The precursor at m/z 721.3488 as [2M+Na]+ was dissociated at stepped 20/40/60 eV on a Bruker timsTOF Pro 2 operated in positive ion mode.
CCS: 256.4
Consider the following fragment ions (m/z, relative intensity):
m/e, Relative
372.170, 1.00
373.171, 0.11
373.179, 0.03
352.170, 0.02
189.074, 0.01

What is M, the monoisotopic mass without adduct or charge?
349.1802
What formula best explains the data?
C18H24FN3O3
